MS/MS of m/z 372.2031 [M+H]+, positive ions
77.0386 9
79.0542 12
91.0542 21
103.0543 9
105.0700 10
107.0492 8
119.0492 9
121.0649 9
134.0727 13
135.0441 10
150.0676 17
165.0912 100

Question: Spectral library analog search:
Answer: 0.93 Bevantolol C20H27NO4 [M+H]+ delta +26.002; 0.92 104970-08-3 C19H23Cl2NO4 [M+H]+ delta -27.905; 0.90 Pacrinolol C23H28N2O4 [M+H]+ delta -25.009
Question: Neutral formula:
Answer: C19H25N5O3
Question: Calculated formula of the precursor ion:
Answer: C19H26N5O3+
Question: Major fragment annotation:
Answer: 165.0912 C10H13O2+, 150.0676 C9H10O2+, 135.0441 C8H7O2+, 134.0727 C9H10O+, 119.0492 C8H7O+, 105.0700 C8H9+, 91.0542 C7H7+, 79.0542 C6H7+
Question: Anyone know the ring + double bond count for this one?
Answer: 10
Question: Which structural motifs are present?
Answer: methoxy, urea, benzene ring, piperazine, pyrimidine
Question: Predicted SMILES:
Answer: O=C(NC(C)c1ccc(OC)c(OC)c1)N1CCN(c2ncccn2)CC1
Question: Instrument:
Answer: Orbitrap ID-X, MSn scans merged into one pseudo-MS2
Question: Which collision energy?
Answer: NCE 15/20/40/60 merged
